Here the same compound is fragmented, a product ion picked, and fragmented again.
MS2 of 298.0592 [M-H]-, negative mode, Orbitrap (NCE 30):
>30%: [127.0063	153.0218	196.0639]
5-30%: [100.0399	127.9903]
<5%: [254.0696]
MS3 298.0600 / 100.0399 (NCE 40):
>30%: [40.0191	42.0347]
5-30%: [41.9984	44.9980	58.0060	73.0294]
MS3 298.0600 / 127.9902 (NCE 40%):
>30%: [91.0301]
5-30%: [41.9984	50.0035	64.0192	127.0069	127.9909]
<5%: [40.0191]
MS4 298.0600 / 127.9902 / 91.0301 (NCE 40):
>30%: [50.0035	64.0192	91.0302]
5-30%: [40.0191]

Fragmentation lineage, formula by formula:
C12H13ClN3O4-, minus C8H7ClN2O2 gives C4H6NO2-
C12H13ClN3O4-, minus C7H10N2O3 gives C5H3ClNO-
Question: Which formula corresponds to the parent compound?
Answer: C12H14ClN3O4
Question: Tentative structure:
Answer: O=C(O)c1cnc(N2CCN(C(=O)CO)CC2)c(Cl)c1
